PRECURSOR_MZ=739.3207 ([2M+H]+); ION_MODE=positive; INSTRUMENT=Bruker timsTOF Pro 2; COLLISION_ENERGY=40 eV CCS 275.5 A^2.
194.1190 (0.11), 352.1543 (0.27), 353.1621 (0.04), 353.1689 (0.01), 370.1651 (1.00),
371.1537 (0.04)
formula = C21H23NO5
fragments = 370.1651 C21H24NO5+, 352.1543 C21H22NO4+, 194.1190 C11H16NO2+
smiles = COc1cc2c(cc1OC)CN(C(=O)CCc1ccc(C(=O)O)cc1)CC2
